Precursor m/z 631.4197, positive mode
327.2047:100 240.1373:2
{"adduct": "[2M+Na]+", "formula": "C18H28N2O2", "fragments": "327.2047 C18H28N2NaO2+", "smiles": "CCc1ccccc1CN1CCCC(O)(CC(=O)N(C)C)C1", "instrument": "Bruker timsTOF Pro 2", "collision_energy": "40 eV", "ccs": "248.7"}
